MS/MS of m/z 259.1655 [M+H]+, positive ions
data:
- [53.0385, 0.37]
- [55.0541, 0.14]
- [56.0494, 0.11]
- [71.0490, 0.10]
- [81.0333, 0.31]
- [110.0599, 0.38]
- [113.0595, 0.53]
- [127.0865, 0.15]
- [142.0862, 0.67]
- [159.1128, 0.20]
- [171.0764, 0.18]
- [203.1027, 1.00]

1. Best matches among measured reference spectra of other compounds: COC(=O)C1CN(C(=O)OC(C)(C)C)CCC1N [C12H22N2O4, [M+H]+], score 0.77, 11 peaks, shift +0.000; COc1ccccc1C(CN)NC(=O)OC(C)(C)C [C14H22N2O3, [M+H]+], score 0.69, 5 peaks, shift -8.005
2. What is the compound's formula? C12H22N2O4
3. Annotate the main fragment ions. 203.1027 C8H15N2O4+, 171.0764 C7H11N2O3+, 159.1128 C7H15N2O2+, 142.0862 C7H12NO2+, 113.0595 C6H9O2+, 110.0599 C6H8NO+, 81.0333 C5H5O+, 53.0385 C4H5+
4. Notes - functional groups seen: ester, methoxy, secondary amine, carbamate, piperidine
5. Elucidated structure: COC(=O)C1CNCCC1NC(=O)OC(C)(C)C
6. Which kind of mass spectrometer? Orbitrap ID-X, MSn scans merged into one pseudo-MS2
7. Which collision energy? merged NCE 15/20/40/60
